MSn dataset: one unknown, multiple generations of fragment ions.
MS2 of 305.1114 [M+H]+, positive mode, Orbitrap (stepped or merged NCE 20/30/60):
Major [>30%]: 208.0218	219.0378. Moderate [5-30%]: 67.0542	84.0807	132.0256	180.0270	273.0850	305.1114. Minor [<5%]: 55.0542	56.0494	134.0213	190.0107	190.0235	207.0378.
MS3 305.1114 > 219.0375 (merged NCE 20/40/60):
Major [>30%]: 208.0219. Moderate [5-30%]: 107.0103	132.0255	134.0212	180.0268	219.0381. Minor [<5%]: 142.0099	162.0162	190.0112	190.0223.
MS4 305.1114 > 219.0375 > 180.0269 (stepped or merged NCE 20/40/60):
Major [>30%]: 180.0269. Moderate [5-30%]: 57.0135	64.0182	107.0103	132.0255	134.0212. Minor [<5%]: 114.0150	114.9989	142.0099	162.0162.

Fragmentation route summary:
C13H16F3N2O3+ -(C5H10O)-> C8H6F3N2O2+ -(C2HN)-> C6H5F3NO2+
- Best-fit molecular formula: C13H15F3N2O3
- Which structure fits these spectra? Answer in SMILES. COC1CCN(C(=O)c2cc(C(F)(F)F)c[nH]c2=O)CC1
